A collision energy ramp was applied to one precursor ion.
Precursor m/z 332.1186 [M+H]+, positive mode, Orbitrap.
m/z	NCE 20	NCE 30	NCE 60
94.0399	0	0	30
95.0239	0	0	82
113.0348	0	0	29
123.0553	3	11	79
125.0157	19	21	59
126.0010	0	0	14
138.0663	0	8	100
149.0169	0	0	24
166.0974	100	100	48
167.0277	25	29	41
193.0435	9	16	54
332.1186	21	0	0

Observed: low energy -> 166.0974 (C8H12N3O+) base peak; high energy -> 138.0663 (C6H8N3O+) base peak.
1. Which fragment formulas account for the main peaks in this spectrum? 193.0435 C9H9N2OS+, 167.0277 C7H7N2OS+, 166.0974 C8H12N3O+, 149.0169 C7H5N2S+, 138.0663 C6H8N3O+, 123.0553 C6H7N2O+, 95.0239 C4H3N2O+, 94.0399 C4H4N3+
2. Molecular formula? C15H17N5O2S
3. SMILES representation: C(=O)(NCCn1c(C)nc2sccc2c1=O)c1ccnn1CC
